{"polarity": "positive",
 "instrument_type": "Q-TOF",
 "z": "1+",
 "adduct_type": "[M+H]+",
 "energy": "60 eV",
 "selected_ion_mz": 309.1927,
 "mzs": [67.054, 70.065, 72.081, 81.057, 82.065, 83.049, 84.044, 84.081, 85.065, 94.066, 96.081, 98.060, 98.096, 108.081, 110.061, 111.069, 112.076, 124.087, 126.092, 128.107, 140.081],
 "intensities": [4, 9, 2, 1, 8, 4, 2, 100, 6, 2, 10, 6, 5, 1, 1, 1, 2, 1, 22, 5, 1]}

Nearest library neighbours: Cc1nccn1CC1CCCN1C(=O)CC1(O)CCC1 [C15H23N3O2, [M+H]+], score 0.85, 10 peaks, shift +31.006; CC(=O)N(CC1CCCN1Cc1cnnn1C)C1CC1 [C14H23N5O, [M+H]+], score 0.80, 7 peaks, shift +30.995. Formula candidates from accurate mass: C12H25FN4O4 (-1.8 ppm), C15H24N4O3 (+1.9 ppm), C13H21FN8 (-6.2 ppm), C14H28O7 (+6.2 ppm); 15 CHNOPSFCl formulas within 10 ppm. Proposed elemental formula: C15H24N4O3. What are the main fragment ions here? 126.092 C7H12NO+, 98.096 C6H12N+, 98.060 C5H8NO+, 96.081 C6H10N+, 85.065 C5H9O+, 84.081 C5H10N+, 82.065 C5H8N+, 70.065 C4H8N+. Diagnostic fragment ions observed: 70.065 = pyrrolinium (proline/pyrrolidine immonium). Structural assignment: Cc1nc(CN(CC(=O)N2CCCC2)CC2CCCO2)no1.
